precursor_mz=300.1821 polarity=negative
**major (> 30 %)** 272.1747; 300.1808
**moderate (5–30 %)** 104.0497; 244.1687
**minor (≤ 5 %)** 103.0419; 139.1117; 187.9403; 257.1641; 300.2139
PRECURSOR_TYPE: [M-H]-
Formulas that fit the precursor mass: C16H31NS2 (-1.4 ppm), C16H23N5O (-2.9 ppm), C8H25ClFN9 (-3.9 ppm); 5 CHNOPSFCl formulas within 5 ppm
Deduce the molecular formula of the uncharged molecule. C16H23N5O
Which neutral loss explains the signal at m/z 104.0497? C9H16N4O
Compound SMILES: CC(CC(=O)Nc1ccccc1-c1nn[nH]n1)CC(C)(C)C
What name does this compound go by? 3,5,5-trimethyl-N-[2-(1H-tetraazol-5-yl)phenyl]hexanamide
Which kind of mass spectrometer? Orbitrap ID-X
Which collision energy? 20% (normalized)
